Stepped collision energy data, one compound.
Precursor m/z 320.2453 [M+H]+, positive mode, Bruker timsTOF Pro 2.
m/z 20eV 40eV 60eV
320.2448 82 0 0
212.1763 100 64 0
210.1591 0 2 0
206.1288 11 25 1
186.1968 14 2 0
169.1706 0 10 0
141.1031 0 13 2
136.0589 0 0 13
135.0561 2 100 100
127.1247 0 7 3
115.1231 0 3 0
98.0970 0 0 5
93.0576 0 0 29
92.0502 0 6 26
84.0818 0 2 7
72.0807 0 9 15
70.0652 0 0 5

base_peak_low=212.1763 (C11H22N3O+); base_peak_high=135.0561 (C7H7N2O+)
{"fragments": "212.1763 C11H22N3O+; 206.1288 C11H16N3O+; 186.1968 C10H24N3+; 141.1031 C7H13N2O+; 135.0561 C7H7N2O+; 93.0576 C6H7N+; 92.0502 C6H6N+; 72.0807 C4H10N+", "formula": "C17H29N5O", "smiles": "CCN1CCN(CC(C)CNC(=O)NCc2cccnc2)CC1"}
